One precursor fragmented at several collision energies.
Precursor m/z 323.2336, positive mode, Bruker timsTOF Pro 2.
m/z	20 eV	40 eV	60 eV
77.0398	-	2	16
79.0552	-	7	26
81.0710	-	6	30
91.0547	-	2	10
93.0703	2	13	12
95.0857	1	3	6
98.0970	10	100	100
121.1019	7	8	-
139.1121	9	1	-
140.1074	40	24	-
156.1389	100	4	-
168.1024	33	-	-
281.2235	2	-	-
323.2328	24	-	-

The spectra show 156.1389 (C9H18NO+) as the strongest signal at low energy, with 98.0970 (C6H12N+) taking its place at high energy.
Q: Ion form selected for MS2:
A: [M+H]+
Q: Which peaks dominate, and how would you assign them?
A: 168.1024 C9H14NO2+, 156.1389 C9H18NO+, 140.1074 C8H14NO+, 98.0970 C6H12N+, 93.0703 C7H9+, 81.0710 C6H9+, 79.0552 C6H7+, 77.0398 C6H5+
Q: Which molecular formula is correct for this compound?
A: C18H30N2O3
Q: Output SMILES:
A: CC(=O)NC(CC1CCC1)C(=O)N1CCC12CCC(CO)CC2
Q: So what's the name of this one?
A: N-[(2R)-3-cyclobutyl-1-[7-(hydroxymethyl)-1-azaspiro[3.5]nonan-1-yl]-1-oxopropan-2-yl]acetamide
